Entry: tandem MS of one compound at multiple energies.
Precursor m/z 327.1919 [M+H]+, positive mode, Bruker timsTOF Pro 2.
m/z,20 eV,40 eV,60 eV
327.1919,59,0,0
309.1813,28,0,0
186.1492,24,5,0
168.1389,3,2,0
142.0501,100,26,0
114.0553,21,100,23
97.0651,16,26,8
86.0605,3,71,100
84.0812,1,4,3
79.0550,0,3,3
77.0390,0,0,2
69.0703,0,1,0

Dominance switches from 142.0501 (C6H8NO3+) to 86.0605 (C4H8NO+) across the collision energy range.
Question: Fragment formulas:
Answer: 309.1813 C16H25N2O4+, 186.1492 C10H20NO2+, 142.0501 C6H8NO3+, 114.0553 C5H8NO2+, 97.0651 C6H9O+, 86.0605 C4H8NO+
Question: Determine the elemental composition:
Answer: C16H26N2O5
Question: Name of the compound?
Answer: 4-(2-{2,2-dimethyl-1,8-dioxa-4-azaspiro[5.5]undecan-4-yl}-2-oxoethyl)morpholin-3-one
Question: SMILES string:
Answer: CC1(C)CN(C(=O)CN2CCOCC2=O)CC2(CCCOC2)O1
